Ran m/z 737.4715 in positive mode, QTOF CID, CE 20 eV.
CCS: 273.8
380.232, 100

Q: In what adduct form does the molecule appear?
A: [2M+Na]+
Q: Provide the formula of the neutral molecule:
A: C21H31N3O2
Q: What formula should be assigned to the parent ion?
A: C42H62N6NaO4+
Q: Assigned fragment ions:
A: 380.232 C21H31N3NaO2+
